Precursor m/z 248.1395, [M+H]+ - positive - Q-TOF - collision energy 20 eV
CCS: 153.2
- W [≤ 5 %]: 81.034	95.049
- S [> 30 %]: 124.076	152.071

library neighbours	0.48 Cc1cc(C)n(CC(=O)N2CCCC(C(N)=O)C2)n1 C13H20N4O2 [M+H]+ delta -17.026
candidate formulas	C13H17N3O2 (+0.6 ppm), C10H18FN3O3 (-4.0 ppm), C12H22ClNO2 (-6.8 ppm); 6 CHNOPSFCl formulas within 10 ppm
formula	C13H17N3O2
groups	amide, furan, pyrazole
smiles	Cc1cc(C)n(Cc2ccc(C(=O)N(C)C)o2)n1
